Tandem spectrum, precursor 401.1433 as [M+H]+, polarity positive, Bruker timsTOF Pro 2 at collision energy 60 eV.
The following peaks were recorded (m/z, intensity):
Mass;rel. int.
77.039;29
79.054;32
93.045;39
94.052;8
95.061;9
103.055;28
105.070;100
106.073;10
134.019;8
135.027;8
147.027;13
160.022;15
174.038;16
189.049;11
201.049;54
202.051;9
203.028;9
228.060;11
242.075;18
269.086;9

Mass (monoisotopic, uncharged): 400.1358
Ion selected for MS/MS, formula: C23H21N4OS+
Propose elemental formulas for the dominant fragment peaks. 201.049 C11H9N2S+; 105.070 C8H9+; 93.045 C5H5N2+; 79.054 C6H7+; 77.039 C6H5+
Note: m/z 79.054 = C6H7+
What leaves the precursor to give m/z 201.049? C12H12N2O
Telltale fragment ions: 77.039 = phenyl
Deduce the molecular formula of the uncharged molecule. C23H20N4OS
Count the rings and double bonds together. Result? 16
Which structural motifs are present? amide, benzene ring, thiazole, pyrimidine
Which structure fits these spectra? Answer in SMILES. c1cccc(CCN(C(=O)c2ccnc(C)n2)c2nc(-c3ccccc3)cs2)c1
